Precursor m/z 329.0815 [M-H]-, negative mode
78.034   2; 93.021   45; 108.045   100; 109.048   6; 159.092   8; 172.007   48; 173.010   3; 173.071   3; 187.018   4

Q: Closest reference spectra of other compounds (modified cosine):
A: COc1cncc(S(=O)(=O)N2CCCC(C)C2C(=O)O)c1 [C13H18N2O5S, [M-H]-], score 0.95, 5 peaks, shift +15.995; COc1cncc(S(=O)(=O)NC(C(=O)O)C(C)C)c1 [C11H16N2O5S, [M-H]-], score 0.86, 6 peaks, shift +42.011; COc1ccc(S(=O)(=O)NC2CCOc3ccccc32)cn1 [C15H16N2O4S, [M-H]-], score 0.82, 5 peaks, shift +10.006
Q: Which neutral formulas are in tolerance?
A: C9H14F4N6OS (+0.6 ppm), C13H18N2O6S (+0.7 ppm), C15H19ClO6 (+5.3 ppm), C13H19ClN4O2S (-8.9 ppm); 83 CHNOPSFCl formulas within 10 ppm
Q: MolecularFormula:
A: C13H18N2O6S
Q: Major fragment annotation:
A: 187.018 C6H7N2O3S-; 172.007 C6H6NO3S-; 108.045 C6H6NO-
Q: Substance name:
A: 2-(methoxymethyl)-1-[(5-methoxypyridin-3-yl)sulfonyl]pyrrolidine-2-carboxylic acid
Q: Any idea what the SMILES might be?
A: COCC1(C(=O)O)CCCN1S(=O)(=O)c1cncc(OC)c1
Q: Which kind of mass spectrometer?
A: Bruker timsTOF Pro 2
Q: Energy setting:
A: 40 eV
Q: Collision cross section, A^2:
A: 166.6
